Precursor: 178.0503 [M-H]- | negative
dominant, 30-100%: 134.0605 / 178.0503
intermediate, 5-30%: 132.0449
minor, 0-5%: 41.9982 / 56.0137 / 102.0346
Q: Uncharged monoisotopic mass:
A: 179.0582
Q: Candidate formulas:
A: C4H10ClN5O (+1.1 ppm), C7H11F2NS (-2.5 ppm), C9H9NO3 (-3.7 ppm)
Q: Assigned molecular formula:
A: C9H9NO3
Q: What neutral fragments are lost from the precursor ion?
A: CO2 (carbon dioxide) to 134.0605; CH2O2 (formic acid (or H2O + CO)) to 132.0449
Q: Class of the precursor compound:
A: Benzenoids > Benzene and substituted derivatives > Benzoic acids and derivatives
Q: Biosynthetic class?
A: Amino acids and Peptides; Small peptides; Aminoacids
Q: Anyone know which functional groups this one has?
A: carboxylic acid; amide; benzene ring
Q: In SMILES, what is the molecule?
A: O=C(O)CNC(=O)c1ccccc1
Q: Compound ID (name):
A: Hippuric acid
Q: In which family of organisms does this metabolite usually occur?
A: Hominidae
Q: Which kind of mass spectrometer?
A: Orbitrap ID-X, MSn scans merged into one pseudo-MS2
Q: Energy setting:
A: stepped or merged NCE 20/30/40/60
